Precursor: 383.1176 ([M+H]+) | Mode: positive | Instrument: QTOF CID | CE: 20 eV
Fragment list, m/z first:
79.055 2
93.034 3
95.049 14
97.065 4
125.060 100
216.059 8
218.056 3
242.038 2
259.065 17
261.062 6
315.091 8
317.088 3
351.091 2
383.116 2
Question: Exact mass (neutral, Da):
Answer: 382.1096
Question: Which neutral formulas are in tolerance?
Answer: C18H20ClFN2O4 (+2.0 ppm), C15H22F3N2O2PS (+3.0 ppm), C15H17F2N6O2P (-4.0 ppm), C16H22N4O3S2 (-7.9 ppm), C17H28Cl2O3S (-8.6 ppm); 152 CHNOPSFCl formulas within 10 ppm
Question: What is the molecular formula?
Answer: C18H20ClFN2O4
Question: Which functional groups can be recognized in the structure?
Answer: methoxy, urea, benzene ring, morpholine, furan, aryl fluoride, aryl chloride
Question: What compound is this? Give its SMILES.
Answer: COCC(NC(=O)N1CCOC(c2ccc(F)c(Cl)c2)C1)c1ccco1
